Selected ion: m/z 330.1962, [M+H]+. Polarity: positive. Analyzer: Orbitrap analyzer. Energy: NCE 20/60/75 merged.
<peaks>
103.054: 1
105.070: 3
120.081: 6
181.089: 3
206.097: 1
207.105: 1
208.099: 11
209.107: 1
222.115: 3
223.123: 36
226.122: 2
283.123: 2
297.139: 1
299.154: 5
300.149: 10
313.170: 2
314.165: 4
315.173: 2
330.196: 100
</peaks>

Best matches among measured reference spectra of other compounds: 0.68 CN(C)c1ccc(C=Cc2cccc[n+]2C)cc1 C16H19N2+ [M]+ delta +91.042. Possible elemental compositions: C14H24F5N3 (-0.4 ppm), C22H23N3 (-0.8 ppm), C12H29FN3O4P (+2.9 ppm), C9H22F3N9O (-3.1 ppm), C19H24FN3O (-4.3 ppm); 11 CHNOPSFCl formulas within 5 ppm. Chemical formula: C22H23N3. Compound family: Benzene and substituted derivatives. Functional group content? aniline nitrogen; benzene ring. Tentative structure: CC1=CC(=C(c2ccc(N)c(C)c2)c2ccc(N)c(C)c2)C=CC1=N. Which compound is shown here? new fuchsin free base.
